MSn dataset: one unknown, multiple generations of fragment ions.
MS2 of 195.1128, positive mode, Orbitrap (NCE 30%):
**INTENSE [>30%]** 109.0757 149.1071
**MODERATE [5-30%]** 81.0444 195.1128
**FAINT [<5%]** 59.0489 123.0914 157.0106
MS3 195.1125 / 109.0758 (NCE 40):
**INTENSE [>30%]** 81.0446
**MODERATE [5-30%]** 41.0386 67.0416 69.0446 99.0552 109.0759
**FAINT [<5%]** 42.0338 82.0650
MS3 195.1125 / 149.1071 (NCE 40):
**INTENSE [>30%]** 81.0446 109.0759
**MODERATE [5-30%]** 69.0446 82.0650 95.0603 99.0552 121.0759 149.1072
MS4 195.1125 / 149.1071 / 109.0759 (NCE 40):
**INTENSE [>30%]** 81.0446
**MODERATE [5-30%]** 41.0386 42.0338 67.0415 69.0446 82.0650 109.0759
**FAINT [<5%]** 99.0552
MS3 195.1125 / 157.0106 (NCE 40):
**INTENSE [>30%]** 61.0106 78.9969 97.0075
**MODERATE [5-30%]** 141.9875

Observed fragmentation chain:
C10H15N2O2+, minus C4H6O2 gives C6H9N2+
C10H15N2O2+, minus CH2O2 gives C9H13N2+, minus C3H4 gives C6H9N2+
adduct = [M+H]+
formula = C10H14N2O2
smiles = CC(C)(C(=O)O)n1ccc(C2CC2)n1
